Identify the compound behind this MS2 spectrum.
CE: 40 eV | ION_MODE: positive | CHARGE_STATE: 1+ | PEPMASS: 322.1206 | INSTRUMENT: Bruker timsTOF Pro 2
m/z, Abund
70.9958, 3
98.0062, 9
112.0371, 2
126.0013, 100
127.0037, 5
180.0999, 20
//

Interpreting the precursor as [M+H]+ gives M = 322.1206 - 1.0073, i.e. 321.1133 Da.
Formula: C13H18F3N3OS, +3.3 ppm, RDBE 5 (one of 52 candidates at 10 ppm).
The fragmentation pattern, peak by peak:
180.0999 C8H13F3N+, loss of C5H6N2OS
126.0013 C5H4NOS+, loss of C8H15F3N2
98.0062 C4H4NS+, loss of C9H15F3N2O
Structural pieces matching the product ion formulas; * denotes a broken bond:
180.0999 *CC1CCN(CC(F)(F)F)CC1
126.0013 *C(=O)c1scnc1C
98.0062 *c1scnc1C
Best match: Cc1ncsc1C(=O)NCC1CCN(CC(F)(F)F)CC1 [C13H18F3N3OS]
